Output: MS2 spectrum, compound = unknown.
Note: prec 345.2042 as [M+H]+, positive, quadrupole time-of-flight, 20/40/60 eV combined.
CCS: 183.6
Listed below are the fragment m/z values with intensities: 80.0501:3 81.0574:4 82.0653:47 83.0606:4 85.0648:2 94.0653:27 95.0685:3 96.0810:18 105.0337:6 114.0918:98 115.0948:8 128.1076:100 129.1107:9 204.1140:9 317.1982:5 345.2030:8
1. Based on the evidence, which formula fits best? C17H24N6O2
2. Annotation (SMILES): COC1CC(CN(C)C(=O)Cn2nnc(-c3ccccc3)n2)N(C)C1
